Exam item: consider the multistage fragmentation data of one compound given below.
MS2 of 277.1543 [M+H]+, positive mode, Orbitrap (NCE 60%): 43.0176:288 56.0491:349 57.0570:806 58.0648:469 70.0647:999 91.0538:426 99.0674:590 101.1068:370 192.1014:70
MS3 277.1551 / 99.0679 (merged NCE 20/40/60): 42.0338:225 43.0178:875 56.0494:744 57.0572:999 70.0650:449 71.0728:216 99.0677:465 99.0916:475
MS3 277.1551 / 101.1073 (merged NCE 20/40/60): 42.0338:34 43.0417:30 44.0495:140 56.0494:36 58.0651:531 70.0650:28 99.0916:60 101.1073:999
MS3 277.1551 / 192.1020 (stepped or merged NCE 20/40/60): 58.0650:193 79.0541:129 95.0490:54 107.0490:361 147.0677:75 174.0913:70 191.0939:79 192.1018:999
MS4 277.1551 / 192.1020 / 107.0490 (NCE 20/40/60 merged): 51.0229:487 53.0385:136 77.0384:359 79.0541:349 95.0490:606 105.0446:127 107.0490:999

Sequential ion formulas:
C15H21N2O3+, minus C10H12NO2 gives C5H9NO+
C15H21N2O3+, minus C10H8O3 gives C5H13N2+
C15H21N2O3+, minus C4H7NO gives C11H14NO2+, minus C4H7NO gives C7H7O+
{"formula": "C15H20N2O3", "smiles": "c1cc(OCC(=O)N2CCN(C)CC2)ccc1C(C)=O"}
